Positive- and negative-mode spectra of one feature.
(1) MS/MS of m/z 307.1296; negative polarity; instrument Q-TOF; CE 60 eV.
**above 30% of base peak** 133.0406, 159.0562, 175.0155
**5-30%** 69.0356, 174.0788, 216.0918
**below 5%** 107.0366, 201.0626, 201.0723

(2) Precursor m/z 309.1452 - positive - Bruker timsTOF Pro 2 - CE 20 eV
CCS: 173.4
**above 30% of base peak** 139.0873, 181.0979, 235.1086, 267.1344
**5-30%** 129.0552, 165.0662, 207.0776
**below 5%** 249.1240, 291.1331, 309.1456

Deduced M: 308.1369 from 307.1296 as [M-H]-; 308.1379 from 309.1452 as [M+H]+.
{"formula": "C15H20N2O5", "fragments": "from the [M-H]- precursor, 216.0918 C12H12N2O2-; 159.0562 C9H7N2O-; 133.0406 C7H5N2O-; 69.0356 C4H5O-", "smiles": "CCC(C(=O)Nc1ccc(OC)c(NC(C)=O)c1)C(=O)OC", "name": "methyl 2-[(3-acetamido-4-methoxyphenyl)carbamoyl]butanoate"}
